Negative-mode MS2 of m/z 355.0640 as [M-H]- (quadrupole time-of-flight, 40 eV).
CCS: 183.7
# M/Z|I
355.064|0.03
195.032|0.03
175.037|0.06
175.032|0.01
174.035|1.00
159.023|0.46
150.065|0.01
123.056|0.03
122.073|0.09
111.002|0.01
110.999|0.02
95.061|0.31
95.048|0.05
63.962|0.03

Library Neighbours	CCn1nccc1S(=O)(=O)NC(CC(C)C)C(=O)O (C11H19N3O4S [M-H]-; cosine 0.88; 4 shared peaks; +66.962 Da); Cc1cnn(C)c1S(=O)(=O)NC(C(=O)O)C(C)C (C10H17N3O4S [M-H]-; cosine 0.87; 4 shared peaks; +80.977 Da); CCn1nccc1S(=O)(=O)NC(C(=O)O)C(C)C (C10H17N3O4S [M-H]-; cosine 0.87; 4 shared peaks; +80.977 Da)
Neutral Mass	356.0710
Formula	C14H17ClN4O3S
Fragments	159.023 C5H7N2O2S-; 95.061 C5H7N2-
Smiles	Cc1nc(S(=O)(=O)NCC(=O)NCc2ccc(Cl)cc2)cn1C
Name	N-[(4-chlorophenyl)methyl]-2-(1,2-dimethyl-1H-imidazole-4-sulfonamido)acetamide
